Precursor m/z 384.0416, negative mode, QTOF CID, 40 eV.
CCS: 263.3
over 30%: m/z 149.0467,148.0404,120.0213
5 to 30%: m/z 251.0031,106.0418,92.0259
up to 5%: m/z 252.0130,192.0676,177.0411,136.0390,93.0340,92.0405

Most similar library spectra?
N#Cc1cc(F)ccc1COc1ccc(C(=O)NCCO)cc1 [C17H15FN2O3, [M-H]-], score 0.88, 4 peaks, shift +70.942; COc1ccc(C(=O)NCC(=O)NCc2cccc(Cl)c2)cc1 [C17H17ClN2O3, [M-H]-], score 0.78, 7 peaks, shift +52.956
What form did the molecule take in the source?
[M+HCOO]-
Formulas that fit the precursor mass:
C16H15Cl2NO3 (+1.5 ppm), C12H16ClF2N3S2 (-2.4 ppm), C22H10ClNO (-5.0 ppm), C12H13N5O3S2 (-7.6 ppm), C8H16Cl2FN3O6 (+10.0 ppm); 110 CHNOPSFCl formulas within 10 ppm
Top-ranked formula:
C16H15Cl2NO3
Fragment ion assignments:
251.0031 C13H9Cl2O-, 148.0404 C8H6NO2-, 136.0390 C7H6NO2-, 93.0340 C6H5O-
Compound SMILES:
O=C(NCCO)c1ccc(OCc2ccc(Cl)c(Cl)c2)cc1
